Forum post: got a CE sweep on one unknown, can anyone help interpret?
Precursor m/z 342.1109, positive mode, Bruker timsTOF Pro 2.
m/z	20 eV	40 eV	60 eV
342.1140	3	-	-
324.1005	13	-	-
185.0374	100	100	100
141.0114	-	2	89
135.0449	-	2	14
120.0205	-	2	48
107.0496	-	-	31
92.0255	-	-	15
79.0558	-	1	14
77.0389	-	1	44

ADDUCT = [M+H]+
FRAGMENTS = 324.1005 C16H19ClNO4+; 185.0374 C9H10ClO2+; 141.0114 C7H6ClO+; 135.0449 C8H7O2+; 107.0496 C7H7O+; 79.0558 C6H7+; 77.0389 C6H5+
FORMULA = C16H20ClNO5
NAME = rac-(1R,3S)-3-{[(3-chloro-4,5-dimethoxyphenyl)methyl]carbamoyl}cyclopentane-1-carboxylic acid
SMILES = COc1cc(CNC(=O)C2CCC(C(=O)O)C2)cc(Cl)c1OC
